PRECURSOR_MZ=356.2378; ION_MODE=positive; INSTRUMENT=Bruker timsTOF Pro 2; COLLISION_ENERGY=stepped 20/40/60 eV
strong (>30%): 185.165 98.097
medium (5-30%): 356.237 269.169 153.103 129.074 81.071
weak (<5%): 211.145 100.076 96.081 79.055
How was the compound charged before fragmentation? [M+H]+
What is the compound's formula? C18H33N3O2S
Candidate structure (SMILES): CSCC1(CCNC(=O)N2CCCCC2CN2CCOCC2)CC1
